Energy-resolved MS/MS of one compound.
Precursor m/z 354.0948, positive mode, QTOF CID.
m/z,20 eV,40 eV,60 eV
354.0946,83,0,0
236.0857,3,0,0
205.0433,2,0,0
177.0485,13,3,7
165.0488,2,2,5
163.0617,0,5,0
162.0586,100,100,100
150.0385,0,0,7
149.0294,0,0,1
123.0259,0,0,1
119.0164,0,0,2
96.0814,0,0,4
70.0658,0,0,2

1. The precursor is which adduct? [M+H]+
2. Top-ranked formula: C15H19N3O3S2
3. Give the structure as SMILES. c1(C)ccc2nc(NC(=O)CN(C)C3CCS(=O)(=O)C3)sc2c1
4. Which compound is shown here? 2-[(1,1-dioxo-1lambda6-thiolan-3-yl)(methyl)amino]-N-(6-methyl-1,3-benzothiazol-2-yl)acetamide
